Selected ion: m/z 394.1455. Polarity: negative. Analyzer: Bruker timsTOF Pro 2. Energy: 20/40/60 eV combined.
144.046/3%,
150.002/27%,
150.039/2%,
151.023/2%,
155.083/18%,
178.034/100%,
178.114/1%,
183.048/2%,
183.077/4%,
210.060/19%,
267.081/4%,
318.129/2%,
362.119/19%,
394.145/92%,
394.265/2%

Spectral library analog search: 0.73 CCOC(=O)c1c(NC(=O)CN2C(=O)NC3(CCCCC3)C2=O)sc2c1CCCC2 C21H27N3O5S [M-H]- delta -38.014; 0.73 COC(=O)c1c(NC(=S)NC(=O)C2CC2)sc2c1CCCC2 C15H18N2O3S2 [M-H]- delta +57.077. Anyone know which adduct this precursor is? [M-H]-. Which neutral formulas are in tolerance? C18H25N3O5S (+3.3 ppm), C12H25ClF3N5O4 (-4.9 ppm), C22H17N7O (+8.4 ppm); 114 CHNOPSFCl formulas within 10 ppm. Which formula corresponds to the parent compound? C18H25N3O5S. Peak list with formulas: 210.060 C10H12NO2S-; 178.034 C9H8NOS-; 150.002 C7H4NOS-. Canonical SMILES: COC(=O)c1c(NC(=O)CN2CCC(O)(C(N)=O)CC2)sc2c1CCCC2.
